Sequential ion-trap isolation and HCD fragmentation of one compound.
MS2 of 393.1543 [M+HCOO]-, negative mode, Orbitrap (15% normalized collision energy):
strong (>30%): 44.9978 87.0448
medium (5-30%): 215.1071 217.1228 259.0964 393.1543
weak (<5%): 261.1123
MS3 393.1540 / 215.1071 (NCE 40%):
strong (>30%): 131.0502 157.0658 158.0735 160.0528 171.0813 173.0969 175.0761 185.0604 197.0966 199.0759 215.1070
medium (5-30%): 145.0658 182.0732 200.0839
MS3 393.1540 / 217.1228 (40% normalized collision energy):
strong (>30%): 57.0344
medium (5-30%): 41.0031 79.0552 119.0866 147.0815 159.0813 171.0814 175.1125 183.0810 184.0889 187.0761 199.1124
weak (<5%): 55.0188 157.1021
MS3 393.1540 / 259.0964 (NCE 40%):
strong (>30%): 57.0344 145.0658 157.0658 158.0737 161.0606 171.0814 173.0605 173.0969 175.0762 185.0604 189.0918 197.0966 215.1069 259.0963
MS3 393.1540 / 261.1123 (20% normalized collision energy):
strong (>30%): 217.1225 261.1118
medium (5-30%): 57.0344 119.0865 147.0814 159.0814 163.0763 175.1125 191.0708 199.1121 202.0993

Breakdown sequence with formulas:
C20H25O8-, minus C6H10O6 gives C14H15O2-
C20H25O8-, minus C6H8O6 gives C14H17O2-
C20H25O8-, minus C5H10O4 gives C15H15O4-
C20H25O8-, minus C5H8O4 gives C15H17O4-
Question: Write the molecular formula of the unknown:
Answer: C19H24O6
Question: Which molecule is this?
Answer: tagitinin C
Question: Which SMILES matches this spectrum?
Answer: C=C1C(=O)OC2C=C(C)C(=O)C=CC(C)(O)CC(OC(=O)C(C)C)C12
